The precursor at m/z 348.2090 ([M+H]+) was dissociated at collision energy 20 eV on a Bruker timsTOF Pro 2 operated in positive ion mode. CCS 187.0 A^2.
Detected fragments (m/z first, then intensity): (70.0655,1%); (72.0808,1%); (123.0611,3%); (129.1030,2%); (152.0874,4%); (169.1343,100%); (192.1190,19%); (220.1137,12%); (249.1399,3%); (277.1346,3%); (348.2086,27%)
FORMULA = C19H26FN3O2
SMILES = C1CC1N(CCc1ccc(F)cc1)CC(=O)NCC(=O)N1CCCC1
